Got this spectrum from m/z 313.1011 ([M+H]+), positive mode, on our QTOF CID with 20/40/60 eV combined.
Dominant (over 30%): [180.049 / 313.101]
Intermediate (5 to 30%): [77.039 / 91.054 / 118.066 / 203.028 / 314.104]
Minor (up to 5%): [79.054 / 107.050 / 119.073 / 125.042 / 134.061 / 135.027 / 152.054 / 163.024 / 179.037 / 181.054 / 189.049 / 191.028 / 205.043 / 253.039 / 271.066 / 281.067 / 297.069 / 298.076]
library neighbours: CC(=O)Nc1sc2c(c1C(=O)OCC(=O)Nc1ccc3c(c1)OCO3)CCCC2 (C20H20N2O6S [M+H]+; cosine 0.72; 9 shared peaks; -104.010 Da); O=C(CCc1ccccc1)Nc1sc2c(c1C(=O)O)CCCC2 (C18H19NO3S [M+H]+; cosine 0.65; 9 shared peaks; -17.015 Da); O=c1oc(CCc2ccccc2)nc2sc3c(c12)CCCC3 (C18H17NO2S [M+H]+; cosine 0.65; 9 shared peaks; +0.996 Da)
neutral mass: 312.0932
candidate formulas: C17H16N2O2S (+1.8 ppm), C22H13FO (-3.9 ppm), C12H22FO4PS (-7.1 ppm); 58 CHNOPSFCl formulas within 10 ppm
formula: C17H16N2O2S
fragments: 297.069 C16H13N2O2S+, 203.028 C10H7N2OS+, 107.050 C7H7O+, 91.054 C7H7+, 77.039 C6H5+
smiles: COc1ccccc1Oc1ncnc2sc3c(c12)CCCC3
name: 3-(2-methoxyphenoxy)-8-thia-4,6-diazatricyclo[7.4.0.0,2,7]trideca-1(9),2,4,6-tetraene
